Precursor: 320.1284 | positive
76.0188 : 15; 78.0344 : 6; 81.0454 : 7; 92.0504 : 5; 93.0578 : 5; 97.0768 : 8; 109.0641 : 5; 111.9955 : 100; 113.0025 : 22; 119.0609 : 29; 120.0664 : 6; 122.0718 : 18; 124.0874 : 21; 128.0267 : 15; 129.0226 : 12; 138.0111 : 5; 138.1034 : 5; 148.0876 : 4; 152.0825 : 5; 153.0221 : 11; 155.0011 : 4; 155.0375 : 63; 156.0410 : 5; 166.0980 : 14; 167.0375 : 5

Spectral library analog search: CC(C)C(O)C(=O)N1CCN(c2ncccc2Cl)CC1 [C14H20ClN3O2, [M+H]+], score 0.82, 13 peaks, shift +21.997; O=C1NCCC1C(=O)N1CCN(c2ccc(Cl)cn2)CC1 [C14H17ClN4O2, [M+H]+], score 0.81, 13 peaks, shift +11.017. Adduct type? [M+H]+. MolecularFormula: C15H18ClN5O. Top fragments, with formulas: 155.0375 C7H8ClN2+; 124.0874 C6H10N3+; 122.0718 C6H8N3+; 119.0609 C7H7N2+; 111.9955 C5H3ClN+. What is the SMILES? CN(C)c1nccc(C2CN(c3ccc(Cl)cn3)CCO2)n1. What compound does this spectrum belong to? 4-[4-(5-chloropyridin-2-yl)morpholin-2-yl]-N,N-dimethylpyrimidin-2-amine. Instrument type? Bruker timsTOF Pro 2. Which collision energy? 60 eV. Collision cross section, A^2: 178.5.
